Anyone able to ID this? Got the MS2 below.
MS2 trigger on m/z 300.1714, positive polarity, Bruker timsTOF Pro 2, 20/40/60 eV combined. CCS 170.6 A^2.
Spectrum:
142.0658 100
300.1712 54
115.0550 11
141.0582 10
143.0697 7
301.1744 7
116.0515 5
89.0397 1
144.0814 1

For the [M+H]+ case the neutral comes to 300.1714 - 1.0073 = 299.1641 Da.
Tolerance 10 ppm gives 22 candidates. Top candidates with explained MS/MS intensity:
C8H23FN7O2P +2.1 ppm, 87%
C17H21N3O2 +2.5 ppm, 91%
C9H25N5O4S +4.7 ppm, 77%
C10H18FN9O +7.7 ppm, 19%
C12H19F2N7 -9.6 ppm, 86%
C17H21N3O2 (+2.5 ppm, RDBE 9) gives the best fit to the product ions.
What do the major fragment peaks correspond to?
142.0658 C10H8N+, loss of C7H14N2O2
141.0582 C10H7N+, loss of C7H15N2O2
Note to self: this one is c1(CN2CCN(C(=O)COC)CC2)cccc2cccnc12, C17H21N3O2.
